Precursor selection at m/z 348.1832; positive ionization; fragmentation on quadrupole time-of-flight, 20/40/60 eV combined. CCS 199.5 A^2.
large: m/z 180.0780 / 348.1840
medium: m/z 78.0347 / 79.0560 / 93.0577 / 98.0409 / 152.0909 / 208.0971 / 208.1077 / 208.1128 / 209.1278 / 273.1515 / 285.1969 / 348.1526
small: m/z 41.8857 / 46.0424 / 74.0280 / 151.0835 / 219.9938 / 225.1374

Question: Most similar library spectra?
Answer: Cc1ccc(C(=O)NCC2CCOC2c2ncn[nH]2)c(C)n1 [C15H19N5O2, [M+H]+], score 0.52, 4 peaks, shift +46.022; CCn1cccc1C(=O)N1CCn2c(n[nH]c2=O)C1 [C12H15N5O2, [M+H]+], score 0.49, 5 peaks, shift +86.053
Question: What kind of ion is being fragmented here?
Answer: [M+H]+
Question: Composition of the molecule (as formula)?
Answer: C17H22FN5O2
Question: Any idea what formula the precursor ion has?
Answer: C17H23FN5O2+
Question: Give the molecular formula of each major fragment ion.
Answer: 285.1969 C16H23N5+, 208.1077 C10H14N3O2+, 180.0780 C8H10N3O2+, 98.0409 C5H5FN+
Question: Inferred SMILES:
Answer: CC(NC1CCN(c2cc(=O)n(C)c(=O)n2C)C1)c1ccncc1F
